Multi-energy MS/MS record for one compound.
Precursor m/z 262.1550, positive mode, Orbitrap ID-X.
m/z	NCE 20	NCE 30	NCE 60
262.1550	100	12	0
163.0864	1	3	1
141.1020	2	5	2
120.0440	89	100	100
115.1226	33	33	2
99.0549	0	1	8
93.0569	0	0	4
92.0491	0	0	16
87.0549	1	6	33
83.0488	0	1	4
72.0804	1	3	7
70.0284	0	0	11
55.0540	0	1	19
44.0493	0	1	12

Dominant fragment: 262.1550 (C14H20N3O2+) at low energy, 120.0440 (C7H6NO+) at high energy.
Q: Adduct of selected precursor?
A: [M+H]+
Q: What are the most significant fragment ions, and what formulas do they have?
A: 120.0440 C7H6NO+, 115.1226 C6H15N2+, 92.0491 C6H6N+, 87.0549 C3H7N2O+, 70.0284 C3H4NO+, 55.0540 C4H7+, 44.0493 C2H6N+
Q: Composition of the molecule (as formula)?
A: C14H19N3O2
Q: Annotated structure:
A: CCCC1C(=O)NCCN1C(=O)Cc1ccncc1
